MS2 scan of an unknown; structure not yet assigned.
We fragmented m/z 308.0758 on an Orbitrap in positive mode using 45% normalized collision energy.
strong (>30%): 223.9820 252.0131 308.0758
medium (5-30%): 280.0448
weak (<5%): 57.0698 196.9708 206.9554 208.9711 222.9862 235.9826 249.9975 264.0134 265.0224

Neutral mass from [M+H]+: 308.0758 - 1.0073 = 307.0685 Da.
The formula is C14H18BrN3 (+0.4 ppm, RDBE 7).
Given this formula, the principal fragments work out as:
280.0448 C12H15BrN3+, loss of ethylene (C2H4)
252.0131 C10H11BrN3+, loss of butene (C4H8)
249.9975 C10H9BrN3+, loss of C4H10
223.9820 C8H7BrN3+, loss of C6H12
The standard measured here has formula C14H18BrN3 and structure CCCCN(CC)c1ncnc2ccc(Br)cc12.
